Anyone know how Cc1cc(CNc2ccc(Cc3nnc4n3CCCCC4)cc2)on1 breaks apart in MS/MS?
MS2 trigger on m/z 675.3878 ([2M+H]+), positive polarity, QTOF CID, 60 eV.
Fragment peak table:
# mass	INTENSITY	Ion
106.066	0.03	C7H8N+
150.104	0.10	C8H12N3+
201.104	0.08	C12H13N2O+
242.153	0.15
243.164	0.04
338.199	1.00	C19H24N5O+
